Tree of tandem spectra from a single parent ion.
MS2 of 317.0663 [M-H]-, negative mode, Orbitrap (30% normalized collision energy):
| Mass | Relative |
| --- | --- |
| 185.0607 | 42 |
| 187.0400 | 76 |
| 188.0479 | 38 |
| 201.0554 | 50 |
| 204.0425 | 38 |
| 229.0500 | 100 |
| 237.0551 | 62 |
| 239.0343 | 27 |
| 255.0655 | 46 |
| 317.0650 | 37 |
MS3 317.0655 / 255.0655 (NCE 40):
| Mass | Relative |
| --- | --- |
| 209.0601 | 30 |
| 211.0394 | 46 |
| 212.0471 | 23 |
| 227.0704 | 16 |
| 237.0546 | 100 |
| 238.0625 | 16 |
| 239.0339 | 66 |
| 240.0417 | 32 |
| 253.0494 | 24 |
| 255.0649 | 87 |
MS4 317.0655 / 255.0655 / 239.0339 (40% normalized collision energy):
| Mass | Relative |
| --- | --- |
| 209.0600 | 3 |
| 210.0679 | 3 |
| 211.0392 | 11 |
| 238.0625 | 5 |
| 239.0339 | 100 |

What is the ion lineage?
C16H13O7-, minus CH2O3 gives C15H11O4-, minus CH4 gives C14H7O4-
Question: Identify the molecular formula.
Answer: C16H14O7
Question: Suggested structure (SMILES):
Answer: CC1OC(CC(=O)O)CC23OC12C(=O)c1c(O)cccc1C3=O
Question: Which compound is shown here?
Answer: Nanaomycin E
